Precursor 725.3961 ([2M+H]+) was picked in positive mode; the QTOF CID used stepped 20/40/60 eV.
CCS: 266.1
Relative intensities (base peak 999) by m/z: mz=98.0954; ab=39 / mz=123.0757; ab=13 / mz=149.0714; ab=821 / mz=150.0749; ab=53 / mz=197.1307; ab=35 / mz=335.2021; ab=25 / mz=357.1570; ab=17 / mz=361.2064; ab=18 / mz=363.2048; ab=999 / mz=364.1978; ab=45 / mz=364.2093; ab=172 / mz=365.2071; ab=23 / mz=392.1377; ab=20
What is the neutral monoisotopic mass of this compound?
362.1954
Formula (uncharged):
C18H26N4O4
Fragment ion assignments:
149.0714 C8H9N2O+, 98.0954 C6H12N+
Write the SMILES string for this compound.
CC(=O)N(CC(=O)O)C1CCCN(C(=O)c2ccc(N(C)C)nc2)CC1
